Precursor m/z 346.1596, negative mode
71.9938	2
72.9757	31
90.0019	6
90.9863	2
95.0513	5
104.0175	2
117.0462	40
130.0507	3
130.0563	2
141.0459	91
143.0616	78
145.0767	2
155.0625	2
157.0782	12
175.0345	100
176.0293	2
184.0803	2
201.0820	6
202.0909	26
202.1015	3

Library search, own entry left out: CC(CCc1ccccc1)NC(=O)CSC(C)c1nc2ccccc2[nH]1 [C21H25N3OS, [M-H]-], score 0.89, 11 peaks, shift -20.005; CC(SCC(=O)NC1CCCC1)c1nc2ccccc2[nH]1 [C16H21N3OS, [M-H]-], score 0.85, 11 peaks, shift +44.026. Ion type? [M-H]-. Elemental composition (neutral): C18H25N3O2S. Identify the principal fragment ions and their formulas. 202.0909 C9H16NO2S-, 201.0820 C9H15NO2S-, 175.0345 C9H7N2S-, 143.0616 C9H7N2-, 117.0462 C7H5N2-, 95.0513 C6H7O-, 90.0019 C2H4NOS-, 72.9757 C2HOS-. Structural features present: amide, alcohol, thioether, benzene ring, imidazole. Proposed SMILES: CC(SCC(=O)NCC1(O)CCCCC1)c1nc2ccccc2[nH]1. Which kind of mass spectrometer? Bruker timsTOF Pro 2. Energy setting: 60 eV. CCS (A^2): 183.5.
